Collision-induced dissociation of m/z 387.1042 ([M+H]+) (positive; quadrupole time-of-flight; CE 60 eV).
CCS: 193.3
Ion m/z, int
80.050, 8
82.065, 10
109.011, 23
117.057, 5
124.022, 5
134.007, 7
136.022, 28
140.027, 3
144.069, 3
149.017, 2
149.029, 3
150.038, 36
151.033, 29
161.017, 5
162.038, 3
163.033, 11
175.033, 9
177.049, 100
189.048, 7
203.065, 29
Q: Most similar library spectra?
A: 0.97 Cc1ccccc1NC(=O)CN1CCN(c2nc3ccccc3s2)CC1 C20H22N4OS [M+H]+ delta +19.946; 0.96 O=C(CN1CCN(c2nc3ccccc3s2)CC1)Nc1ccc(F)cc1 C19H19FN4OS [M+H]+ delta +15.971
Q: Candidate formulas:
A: C19H19ClN4OS (+0.3 ppm), C11H15ClN10O4 (+0.8 ppm), C19H21F3OS2 (-4.3 ppm), C16H19FN2O6S (+5.5 ppm), C13H17F3N2O8 (+8.3 ppm); 175 CHNOPSFCl formulas within 10 ppm
Q: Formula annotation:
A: C19H19ClN4OS
Q: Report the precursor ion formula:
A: C19H20ClN4OS+
Q: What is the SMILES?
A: O=C(CN1CCN(c2nc3ccccc3s2)CC1)Nc1ccccc1Cl
